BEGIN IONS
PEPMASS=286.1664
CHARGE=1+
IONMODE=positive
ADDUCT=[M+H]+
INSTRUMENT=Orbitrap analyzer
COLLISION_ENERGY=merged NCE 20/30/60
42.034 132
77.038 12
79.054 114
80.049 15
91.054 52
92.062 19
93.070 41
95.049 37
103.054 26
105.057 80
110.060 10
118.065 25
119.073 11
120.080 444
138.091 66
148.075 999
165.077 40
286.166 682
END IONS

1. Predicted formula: C15H19N5O
2. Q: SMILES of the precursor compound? Cc1nnc(NC(=O)c2cccc(N(C)C)c2)n1C1CC1
